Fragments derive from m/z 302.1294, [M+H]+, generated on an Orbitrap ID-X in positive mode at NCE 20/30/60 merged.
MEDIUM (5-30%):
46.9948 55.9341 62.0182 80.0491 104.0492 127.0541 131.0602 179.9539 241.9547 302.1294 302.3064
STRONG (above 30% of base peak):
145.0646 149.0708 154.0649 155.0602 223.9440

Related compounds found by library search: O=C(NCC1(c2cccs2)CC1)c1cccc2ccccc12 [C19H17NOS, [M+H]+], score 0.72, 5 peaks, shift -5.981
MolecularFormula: C19H15N3O
Interpreted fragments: 154.0649 C11H8N+, 149.0708 C8H9N2O+, 131.0602 C8H7N2+, 127.0541 C10H7+, 104.0492 C7H6N+
Unsaturation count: 14
Top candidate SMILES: Cc1cc(C)n(N=Cc2ccc3ccccc3c2)c(=O)c1C#N
